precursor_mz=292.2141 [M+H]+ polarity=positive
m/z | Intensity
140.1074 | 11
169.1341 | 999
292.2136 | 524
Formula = C15H25N5O
Rdbe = 6
Smiles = C1CCc2nnc(CN3CCCC(CCC(N)=O)C3)n2C1
Instrument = Bruker timsTOF Pro 2
Collision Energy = 20 eV
Ccs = 167.6
